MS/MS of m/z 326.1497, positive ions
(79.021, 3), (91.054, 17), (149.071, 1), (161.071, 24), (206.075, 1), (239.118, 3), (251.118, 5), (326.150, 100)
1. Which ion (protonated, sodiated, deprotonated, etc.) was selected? [M+H]+
2. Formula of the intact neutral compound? C18H19N3O3
3. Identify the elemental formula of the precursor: C18H20N3O3+
4. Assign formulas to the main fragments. 161.071 C9H9N2O+, 91.054 C7H7+
5. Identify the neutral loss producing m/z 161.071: C9H11NO2
6. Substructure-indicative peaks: 91.054 = benzyl/tropylium
7. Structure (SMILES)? Cn1nccc1-c1ccc(CNC(=O)COCc2ccccc2)o1
8. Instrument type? Orbitrap ID-X
9. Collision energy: NCE 20
